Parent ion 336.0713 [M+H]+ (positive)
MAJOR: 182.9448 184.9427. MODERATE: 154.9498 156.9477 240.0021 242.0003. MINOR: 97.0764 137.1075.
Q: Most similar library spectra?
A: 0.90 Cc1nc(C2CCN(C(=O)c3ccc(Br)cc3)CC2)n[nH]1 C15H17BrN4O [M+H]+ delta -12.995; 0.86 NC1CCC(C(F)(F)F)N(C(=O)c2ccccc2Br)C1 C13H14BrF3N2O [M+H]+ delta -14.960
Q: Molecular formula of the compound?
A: C15H18BrN3O
Q: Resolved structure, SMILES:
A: Cc1cc(C)n(C(C)CNC(=O)c2cccc(Br)c2)n1
Q: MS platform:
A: Bruker timsTOF Pro 2
Q: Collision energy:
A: 40 eV
Q: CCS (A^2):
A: 171.8
